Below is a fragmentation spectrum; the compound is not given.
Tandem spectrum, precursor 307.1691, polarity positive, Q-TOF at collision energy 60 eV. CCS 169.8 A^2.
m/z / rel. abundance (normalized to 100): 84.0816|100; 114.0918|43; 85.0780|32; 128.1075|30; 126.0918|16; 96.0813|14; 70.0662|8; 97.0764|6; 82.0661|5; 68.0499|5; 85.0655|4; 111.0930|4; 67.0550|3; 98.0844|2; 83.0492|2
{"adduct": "[M+H]+", "neutral_mass": "306.1613", "precursor_ion": "C13H27N2O4S+", "formula": "C13H26N2O4S", "rdbe": "2", "smiles": "COCCS(=O)(=O)N1CCN(C2CCOCC2)CC1C"}
